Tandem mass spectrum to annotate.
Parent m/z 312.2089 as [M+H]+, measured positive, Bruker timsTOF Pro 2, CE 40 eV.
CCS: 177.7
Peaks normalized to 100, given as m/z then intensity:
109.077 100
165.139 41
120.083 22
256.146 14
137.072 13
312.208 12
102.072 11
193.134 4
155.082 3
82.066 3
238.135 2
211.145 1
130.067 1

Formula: C16H26FN3O2
Smiles: N1(C(=O)Cc2c(C)nn(CC(C)C)c2C)CC(F)CC1CO
